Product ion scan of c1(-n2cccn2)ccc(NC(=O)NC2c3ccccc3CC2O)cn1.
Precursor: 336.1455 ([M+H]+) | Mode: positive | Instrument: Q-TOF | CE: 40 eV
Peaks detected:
**Tall, >30%** 187.062 [C9H7N4O+]
**Medium, 5-30%** 117.058 [C8H7N+]	161.083 [C8H9N4+]
**Short, <5%** 119.025 [C6H3N2O+]	131.061 [C8H7N2+]	133.041 [C7H5N2O+]	133.066 [C9H9O+]	158.049	159.056 [C9H7N2O+]	160.052 [C8H6N3O+]
Ion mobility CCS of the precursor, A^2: 181.9
